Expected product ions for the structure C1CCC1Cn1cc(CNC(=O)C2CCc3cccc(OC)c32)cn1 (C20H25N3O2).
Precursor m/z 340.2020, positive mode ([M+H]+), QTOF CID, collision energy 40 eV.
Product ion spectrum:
m/z              интенсивность    отнесение
--------------------------------------------------
69.0447          0.03             C3H5N2+
81.0446          0.37             C4H5N2+
91.0544          0.04             C7H7+
137.1077         0.03             C8H13N2+
147.0809         1.00             C10H11O+
149.1076         0.09             C9H13N2+
159.0808         0.03             C11H11O+
176.1069         0.02             C11H14NO+
